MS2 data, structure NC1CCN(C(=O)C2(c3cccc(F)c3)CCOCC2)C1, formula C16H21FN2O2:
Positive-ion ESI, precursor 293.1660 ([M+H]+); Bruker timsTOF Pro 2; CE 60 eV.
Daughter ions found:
77.0393 22
83.0299 53
101.0393 70
103.0551 73
109.0455 999 C7H6F+
115.0552 45
121.0457 150 C8H6F+
123.0615 49 C8H8F+
127.0556 24
128.0626 46 C10H8+
129.0705 56
133.0460 75 C9H6F+
134.0533 131 C9H7F+
135.0611 67 C9H8F+
146.0539 209 C10H7F+
149.0767 128 C10H10F+
